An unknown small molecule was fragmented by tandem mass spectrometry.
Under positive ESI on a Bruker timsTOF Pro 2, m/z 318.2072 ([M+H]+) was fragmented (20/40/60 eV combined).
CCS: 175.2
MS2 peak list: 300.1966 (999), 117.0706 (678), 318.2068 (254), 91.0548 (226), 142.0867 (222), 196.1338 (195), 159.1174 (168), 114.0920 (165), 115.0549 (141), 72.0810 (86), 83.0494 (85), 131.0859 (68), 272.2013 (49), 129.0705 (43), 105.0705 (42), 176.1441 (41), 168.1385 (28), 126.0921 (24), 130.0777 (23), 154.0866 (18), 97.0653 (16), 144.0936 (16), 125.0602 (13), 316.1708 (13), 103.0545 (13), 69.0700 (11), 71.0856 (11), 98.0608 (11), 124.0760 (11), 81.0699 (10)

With [M+H]+ as the ion type, we get M = 318.2072 - 1.0073 = 317.1999.
Even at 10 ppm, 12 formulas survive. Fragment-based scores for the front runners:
C12H27N7OS +0.5 ppm, 65%
C19H27NO3 +2.6 ppm, 100%
C13H28N5O2P +5.9 ppm, 67%
C12H24FN7O2 +7.5 ppm, 67%
Scoring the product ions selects C19H27NO3 (mass error +2.6 ppm, RDBE 7).
Can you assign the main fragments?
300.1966 C19H26NO2+, loss of water (H2O)
196.1338 C11H18NO2+, loss of C8H10O
159.1174 C12H15+, loss of C7H13NO3
142.0867 C7H12NO2+, loss of C12H16O
117.0706 C9H9+, loss of C10H19NO3
115.0549 C9H7+, loss of C10H21NO3
114.0920 C6H12NO+, loss of C13H16O2
91.0548 C7H7+, loss of C12H21NO3; benzyl/tropylium
72.0810 C4H10N+, loss of C15H18O3
Product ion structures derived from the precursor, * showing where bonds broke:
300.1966 *C(=O)CC(C)(C)CC(=O)N1CC(C)(C)CC1c1ccccc1
159.1174 *CC(C)(C)CC(*)c1ccccc1
91.0548 *C(*)c1ccccc1
The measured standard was 5-(4,4-dimethyl-2-phenylpyrrolidin-1-yl)-3,3-dimethyl-5-oxopentanoic acid (C19H27NO3), SMILES CC(C)(CC(=O)O)CC(=O)N1CC(C)(C)CC1c1ccccc1.
Remember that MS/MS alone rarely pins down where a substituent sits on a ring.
